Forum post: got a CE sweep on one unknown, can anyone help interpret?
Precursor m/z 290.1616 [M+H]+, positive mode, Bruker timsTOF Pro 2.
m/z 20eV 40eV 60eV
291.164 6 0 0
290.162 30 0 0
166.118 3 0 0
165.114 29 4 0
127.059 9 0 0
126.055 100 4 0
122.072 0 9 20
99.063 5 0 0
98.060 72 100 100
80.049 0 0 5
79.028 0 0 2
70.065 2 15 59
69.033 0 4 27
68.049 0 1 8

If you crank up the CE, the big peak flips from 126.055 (C6H8NO2+) to 98.060 (C5H8NO+).
Q: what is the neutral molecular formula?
C14H19N5O2
Annotation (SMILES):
O=C(CN1CCCC1=O)N1CCN(c2ncccn2)CC1
